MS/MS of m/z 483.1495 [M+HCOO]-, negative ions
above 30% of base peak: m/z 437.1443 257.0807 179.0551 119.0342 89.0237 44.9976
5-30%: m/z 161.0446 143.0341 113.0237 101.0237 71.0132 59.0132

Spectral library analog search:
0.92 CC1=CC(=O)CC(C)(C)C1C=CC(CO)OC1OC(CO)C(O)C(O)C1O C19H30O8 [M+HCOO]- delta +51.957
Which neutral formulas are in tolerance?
C24H24FN2O3P (+1.0 ppm), C14H22F3N8O3P (+1.9 ppm), C21H26O10 (-3.0 ppm); 123 CHNOPSFCl formulas within 5 ppm
Neutral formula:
C21H26O10
What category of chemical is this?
Organoheterocyclic compounds / Benzopyrans
From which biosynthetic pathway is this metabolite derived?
Polyketides > Chromanes > Chromones
Detected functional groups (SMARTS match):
phenol; alcohol; glycoside; benzene ring
Identify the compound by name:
sec-o-Glucosylhamaudol
Give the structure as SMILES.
Cc1cc(=O)c2c(O)c3c(cc2o1)OC(C)(C)C(OC1OC(CO)C(O)C(O)C1O)C3
Q: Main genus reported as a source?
Saposhnikovia
Instrument:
Orbitrap ID-X
Which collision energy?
NCE 15%
